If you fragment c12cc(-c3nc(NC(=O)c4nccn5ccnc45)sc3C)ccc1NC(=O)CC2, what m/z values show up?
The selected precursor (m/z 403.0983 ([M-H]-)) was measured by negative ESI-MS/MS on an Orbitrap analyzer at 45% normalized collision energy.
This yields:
m/e: 41.9980 57.9751 92.0248 118.0404 181.0069 186.0412 257.0618 284.0489
int: 0.04 0.05 0.76 0.09 0.09 1.00 0.06 0.44
ion: [CNO-] - - [C6H4N3-] - - - [C14H10N3O2S-]
